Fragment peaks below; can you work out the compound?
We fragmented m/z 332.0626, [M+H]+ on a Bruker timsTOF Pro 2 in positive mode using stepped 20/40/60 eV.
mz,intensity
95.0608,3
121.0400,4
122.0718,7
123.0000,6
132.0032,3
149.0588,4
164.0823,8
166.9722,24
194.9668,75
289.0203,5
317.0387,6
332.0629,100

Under [M+H]+, neutral M equals 332.0626 - 1.0073 = 331.0553 Da.
There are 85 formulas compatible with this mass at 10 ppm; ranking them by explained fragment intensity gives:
C16H14ClN3OS +2.2 ppm, 100%
C9H13F3N3O5P +2.5 ppm, 100%
C15H14N3O2PS +2.7 ppm, 100%
Coverage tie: C16H14ClN3OS and C9H13F3N3O5P. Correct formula C16H14ClN3OS, mass error +2.2 ppm, RDBE 11.
Observed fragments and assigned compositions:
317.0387 C15H12ClN3OS+, loss of a methyl radical (CH3)
289.0203 C14H10ClN2OS+, loss of C2H5N
194.9668 C9H4ClOS+, loss of C7H11N3
166.9722 C8H4ClS+, loss of C8H11N3O
164.0823 C8H10N3O+, loss of C8H5ClS
149.0588 C7H7N3O+, loss of C9H8ClS
122.0718 C6H8N3+, loss of C10H7ClOS
121.0400 C6H5N2O+, loss of C10H10ClNS
It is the C16H14ClN3OS compound drawn as CN(C)c1ccc(NC(=O)c2sc3ccccc3c2Cl)cn1.
